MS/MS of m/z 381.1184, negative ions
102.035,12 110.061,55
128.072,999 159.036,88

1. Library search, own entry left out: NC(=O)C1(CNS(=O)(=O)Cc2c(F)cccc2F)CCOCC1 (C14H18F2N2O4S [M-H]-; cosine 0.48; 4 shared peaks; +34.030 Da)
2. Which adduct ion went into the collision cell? [M-H]-
3. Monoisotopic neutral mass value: 382.1253
4. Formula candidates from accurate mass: C17H17F3N4O3 (+1.1 ppm), C12H20F6N4OS (-1.4 ppm), C22H20ClFN2O (+2.2 ppm); 134 CHNOPSFCl formulas within 10 ppm
5. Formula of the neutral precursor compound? C17H17F3N4O3
6. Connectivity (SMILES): O=C(Nc1cnn(-c2ccccc2)c1C(F)(F)F)NC1CCC(C(=O)O)C1
7. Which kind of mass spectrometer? Bruker timsTOF Pro 2
8. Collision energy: 60 eV
9. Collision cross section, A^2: 184.0
